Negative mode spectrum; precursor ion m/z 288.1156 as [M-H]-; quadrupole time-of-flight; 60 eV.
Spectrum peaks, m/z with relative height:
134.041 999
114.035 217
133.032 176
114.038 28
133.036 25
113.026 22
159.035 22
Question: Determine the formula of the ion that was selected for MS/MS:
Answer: C15H15FN3O2-
Question: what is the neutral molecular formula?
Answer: C15H16FN3O2
Question: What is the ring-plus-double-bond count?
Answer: 9
Question: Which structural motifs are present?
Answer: amide; benzene ring; indole; piperidine; aryl fluoride
Question: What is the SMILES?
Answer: NC(=O)C1CCN(C(=O)c2cc3cc(F)ccc3[nH]2)CC1
